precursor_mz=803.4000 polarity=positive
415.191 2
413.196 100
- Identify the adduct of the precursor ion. [2M+Na]+
- Give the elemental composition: C23H26N4O2
- What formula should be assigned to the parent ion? C46H52N8NaO4+
- Ring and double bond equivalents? 13
- Instrument: Bruker timsTOF Pro 2
- Energy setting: 20 eV
- Collision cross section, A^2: 287.7
